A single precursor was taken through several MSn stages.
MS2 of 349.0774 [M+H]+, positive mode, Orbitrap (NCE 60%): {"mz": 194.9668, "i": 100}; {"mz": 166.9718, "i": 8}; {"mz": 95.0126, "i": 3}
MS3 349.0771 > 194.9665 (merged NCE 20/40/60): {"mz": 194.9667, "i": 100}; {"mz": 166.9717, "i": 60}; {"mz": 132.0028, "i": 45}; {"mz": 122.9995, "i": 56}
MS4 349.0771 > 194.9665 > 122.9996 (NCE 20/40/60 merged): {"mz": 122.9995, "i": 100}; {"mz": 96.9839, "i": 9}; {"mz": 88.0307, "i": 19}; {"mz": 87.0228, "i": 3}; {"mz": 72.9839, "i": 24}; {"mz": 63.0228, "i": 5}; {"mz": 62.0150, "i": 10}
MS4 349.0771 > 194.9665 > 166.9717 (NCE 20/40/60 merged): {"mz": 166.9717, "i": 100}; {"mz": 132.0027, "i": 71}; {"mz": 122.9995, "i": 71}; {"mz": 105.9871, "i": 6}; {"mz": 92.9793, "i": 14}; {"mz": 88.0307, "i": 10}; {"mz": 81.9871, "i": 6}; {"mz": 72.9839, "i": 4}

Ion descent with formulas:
C17H18ClN2O2S+ -(C8H14N2O)-> C9H4ClOS+ -(CO)-> C8H4ClS+
What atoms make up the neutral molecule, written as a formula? C17H17ClN2O2S
Write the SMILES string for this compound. CN(C)C(CNC(=O)c1sc2ccccc2c1Cl)c1ccco1
